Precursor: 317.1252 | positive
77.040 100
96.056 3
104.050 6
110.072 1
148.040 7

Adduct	[M+H]+
Candidate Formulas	C15H16N4O4 (+2.4 ppm), C11H21FO9 (+3.0 ppm), C10H22F2N4OS2 (-7.5 ppm), C15H19ClF2N2O (+8.0 ppm); 51 CHNOPSFCl formulas within 10 ppm
Formula	C15H16N4O4
Precursor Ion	C15H17N4O4+
Diagnostic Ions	77.040 = phenyl
Groups	amide, methoxy, benzene ring, pyrazole
Smiles	COCCn1ccc(NC(=O)Cn2c(=O)oc3ccccc32)n1
Instrument	Bruker timsTOF Pro 2
Collision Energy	60 eV
Ccs	172.9
